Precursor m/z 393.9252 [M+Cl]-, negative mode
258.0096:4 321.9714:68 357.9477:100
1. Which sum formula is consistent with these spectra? C9H11Cl2N3O4S2
2. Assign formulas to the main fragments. 357.9477 C9H10Cl2N3O4S2-; 321.9714 C9H9ClN3O4S2-; 258.0096 C9H9ClN3O2S-
3. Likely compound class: Benzothiadiazines
4. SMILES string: CN1C(CCl)Nc2cc(Cl)c(S(N)(=O)=O)cc2S1(=O)=O
5. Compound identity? methyclothiazide
6. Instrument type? Orbitrap ID-X
7. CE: 20% (normalized)
